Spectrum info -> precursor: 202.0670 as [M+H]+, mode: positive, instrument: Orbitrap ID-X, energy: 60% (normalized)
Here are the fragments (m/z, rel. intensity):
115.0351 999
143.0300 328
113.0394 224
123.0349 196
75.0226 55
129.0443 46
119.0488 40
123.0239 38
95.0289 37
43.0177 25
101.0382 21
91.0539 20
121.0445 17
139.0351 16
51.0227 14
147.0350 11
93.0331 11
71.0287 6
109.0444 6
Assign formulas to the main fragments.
115.0351 C6H5F2+; 95.0289 C6H4F+; 75.0226 C6H3+
Precursor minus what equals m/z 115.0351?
C3H5NO2
Substructure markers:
91.0539 = benzyl/tropylium
Which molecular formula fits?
C9H9F2NO2
Q: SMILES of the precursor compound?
NC(CC(=O)O)c1ccc(F)cc1F
